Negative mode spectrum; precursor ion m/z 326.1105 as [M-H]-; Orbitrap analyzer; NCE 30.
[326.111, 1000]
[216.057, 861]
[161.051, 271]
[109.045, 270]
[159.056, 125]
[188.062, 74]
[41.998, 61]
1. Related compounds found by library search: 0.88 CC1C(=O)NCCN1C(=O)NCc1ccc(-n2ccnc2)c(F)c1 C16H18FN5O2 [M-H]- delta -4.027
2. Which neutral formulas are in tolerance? C18H15F2N3O (-1.7 ppm), C13H15F6N3 (+2.3 ppm), C9H18FN5O7 (-3.8 ppm); 25 CHNOPSFCl formulas within 5 ppm
3. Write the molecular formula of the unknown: C18H15F2N3O
4. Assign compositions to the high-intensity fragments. 188.062 C10H7FN3-; 161.051 C9H6FN2-; 109.045 C7H6F-; 41.998 CNO-
5. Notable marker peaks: 41.998 = cyanate
6. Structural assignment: Cc1ccc(F)cc1C(=O)NCc1ccc(-n2ccnc2)c(F)c1
